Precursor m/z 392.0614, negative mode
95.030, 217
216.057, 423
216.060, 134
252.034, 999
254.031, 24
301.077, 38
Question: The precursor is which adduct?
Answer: [M-H]-
Question: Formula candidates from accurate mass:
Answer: C21H13ClFN3O2 (+1.6 ppm), C17H6F3N9 (-2.9 ppm), C14H12FN7O4S (+8.0 ppm), C11H8F5N9O2 (-8.7 ppm); 178 CHNOPSFCl formulas within 10 ppm
Question: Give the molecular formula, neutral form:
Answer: C21H13ClFN3O2
Question: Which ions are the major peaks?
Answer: 252.034 C14H7ClN3-, 216.057 C14H6N3-, 95.030 C6H4F-
Question: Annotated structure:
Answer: O=C(Nc1ccc(Cl)cc1-c1nc2ccccc2nc1O)c1cccc(F)c1
Question: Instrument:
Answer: Bruker timsTOF Pro 2
Question: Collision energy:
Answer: 60 eV
Question: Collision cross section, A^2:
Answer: 190.7
